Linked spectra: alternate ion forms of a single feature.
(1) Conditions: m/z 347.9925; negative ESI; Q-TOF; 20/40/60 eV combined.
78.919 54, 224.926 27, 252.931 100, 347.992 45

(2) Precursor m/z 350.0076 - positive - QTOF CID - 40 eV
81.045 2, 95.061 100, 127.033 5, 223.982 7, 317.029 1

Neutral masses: 348.9998 from 347.9925 as [M-H]-, 349.0003 from 350.0076 as [M+H]+.
formula	C13H12BrN5S
fragments	from the [M-H]- precursor, 252.931 C8H4BrN3S-, 78.919 Br-
smiles	Cn1ccnc1CSc1nnc(-c2ccccc2Br)[nH]1
